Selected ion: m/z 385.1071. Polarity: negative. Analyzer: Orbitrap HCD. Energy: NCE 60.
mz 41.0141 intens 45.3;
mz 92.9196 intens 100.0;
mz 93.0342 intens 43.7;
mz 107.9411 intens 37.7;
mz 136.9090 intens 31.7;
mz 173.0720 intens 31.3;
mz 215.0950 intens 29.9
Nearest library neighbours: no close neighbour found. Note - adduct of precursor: [M+Cl]-. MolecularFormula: C19H18N4O3. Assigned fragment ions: 93.0342 C6H5O-. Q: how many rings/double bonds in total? 13. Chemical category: Organoheterocyclic compounds > Diazines > Pyrimidines and pyrimidine derivatives. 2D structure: c1c(OC)cccc1-c1cc(NCc2ccc3c(c2)OCO3)nc(N)n1.
